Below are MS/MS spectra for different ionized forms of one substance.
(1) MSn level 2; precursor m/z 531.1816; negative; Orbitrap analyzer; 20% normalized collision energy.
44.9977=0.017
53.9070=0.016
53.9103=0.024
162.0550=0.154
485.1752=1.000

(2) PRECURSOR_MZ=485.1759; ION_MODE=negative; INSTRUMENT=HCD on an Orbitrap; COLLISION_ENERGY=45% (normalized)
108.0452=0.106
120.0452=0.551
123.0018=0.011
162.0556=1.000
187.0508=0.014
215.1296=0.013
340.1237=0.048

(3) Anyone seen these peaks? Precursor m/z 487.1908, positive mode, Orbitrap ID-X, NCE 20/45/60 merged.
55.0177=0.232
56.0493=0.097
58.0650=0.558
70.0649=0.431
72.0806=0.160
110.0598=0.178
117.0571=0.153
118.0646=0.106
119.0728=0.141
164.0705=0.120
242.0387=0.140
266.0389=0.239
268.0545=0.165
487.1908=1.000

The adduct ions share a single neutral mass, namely 486.1834 from 531.1816 as [M+HCOO]-, 486.1832 from 485.1759 as [M-H]-, 486.1835 from 487.1908 as [M+H]+.
Question: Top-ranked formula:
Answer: C26H26N6O2S
Question: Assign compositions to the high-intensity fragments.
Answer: from the [M+H]+ precursor, 266.0389 C14H8N3OS+; 110.0598 C6H8NO+; 70.0649 C4H8N+; 58.0650 C3H8N+; 55.0177 C3H3O+
Question: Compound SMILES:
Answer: C=CC(=O)Nc1cccc(Oc2nc(Nc3ccc(N4CCN(C)CC4)cc3)nc3ccsc23)c1
Question: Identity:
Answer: Olmutinib
